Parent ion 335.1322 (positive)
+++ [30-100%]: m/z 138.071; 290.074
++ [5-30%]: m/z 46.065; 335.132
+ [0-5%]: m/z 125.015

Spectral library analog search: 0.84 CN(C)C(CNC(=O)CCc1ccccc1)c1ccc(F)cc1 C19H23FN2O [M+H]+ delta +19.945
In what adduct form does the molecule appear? [M+H]+
Determine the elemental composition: C18H20ClFN2O
Major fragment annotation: 290.074 C16H14ClFNO+, 138.071 C8H9FN+, 125.015 C7H6Cl+, 46.065 C2H8N+
Class-specific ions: 125.015 = chlorobenzyl
Structure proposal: Fc1ccc(C(CNC(=O)Cc2ccc(Cl)cc2)N(C)C)cc1
Instrument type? Orbitrap ID-X
Energy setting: NCE 20
